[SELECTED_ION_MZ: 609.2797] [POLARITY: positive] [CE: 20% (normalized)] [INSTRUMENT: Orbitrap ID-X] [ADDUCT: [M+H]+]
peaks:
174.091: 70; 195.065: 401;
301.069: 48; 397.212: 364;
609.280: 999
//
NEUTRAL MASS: 608.2734
PRECURSOR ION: C33H41N2O9+
FORMULA: C33H40N2O9
CLASS: Alkaloids and derivatives / Yohimbine alkaloids
SMILES: O(C)C1C(OC(=O)c2cc(OC)c(OC)c(OC)c2)CC2CN3CCc4c([nH]c5cc(OC)ccc45)C3CC2C1C(=O)OC
NAME: reserpine
